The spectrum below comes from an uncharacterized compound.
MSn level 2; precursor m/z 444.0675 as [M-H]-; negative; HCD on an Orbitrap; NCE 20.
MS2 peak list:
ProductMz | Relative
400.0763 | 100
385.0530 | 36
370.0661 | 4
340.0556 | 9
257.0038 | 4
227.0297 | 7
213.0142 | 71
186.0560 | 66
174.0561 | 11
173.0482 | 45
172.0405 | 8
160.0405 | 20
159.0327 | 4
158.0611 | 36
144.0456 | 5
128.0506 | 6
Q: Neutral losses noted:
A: CO2 (carbon dioxide) to 400.0763
Q: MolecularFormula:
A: C20H13F6NO4
Q: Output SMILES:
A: COc1cc(C=C(C#N)C(=O)O)ccc1OCc1ccc(C(F)(F)F)cc1C(F)(F)F
Q: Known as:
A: PROTAC ERRalpha ligand 2
